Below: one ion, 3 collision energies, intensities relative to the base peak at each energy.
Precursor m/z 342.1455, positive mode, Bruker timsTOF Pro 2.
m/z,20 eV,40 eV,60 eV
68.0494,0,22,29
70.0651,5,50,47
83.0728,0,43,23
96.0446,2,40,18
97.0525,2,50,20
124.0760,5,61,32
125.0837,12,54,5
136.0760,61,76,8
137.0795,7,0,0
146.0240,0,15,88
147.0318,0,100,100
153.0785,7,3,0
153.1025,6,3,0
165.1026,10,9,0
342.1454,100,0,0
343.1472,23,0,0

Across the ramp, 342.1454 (C18H20N3O4+) is the base peak at the low end and 147.0318 (C8H5NO2+) at the high end.
adduct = [M+H]+
formula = C18H19N3O4
smiles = COc1cc(C#N)ccc1OCC(=O)N1CCCC1c1cc(C)no1
